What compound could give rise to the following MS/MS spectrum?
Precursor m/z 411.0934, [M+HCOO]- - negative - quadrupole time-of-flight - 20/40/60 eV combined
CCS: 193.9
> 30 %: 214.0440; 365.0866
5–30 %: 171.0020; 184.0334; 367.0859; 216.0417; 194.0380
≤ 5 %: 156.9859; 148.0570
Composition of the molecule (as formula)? C18H17ClF2N2O2. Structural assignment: O=C(NCc1ccc(F)cc1)N1CCOC(c2ccc(F)c(Cl)c2)C1.
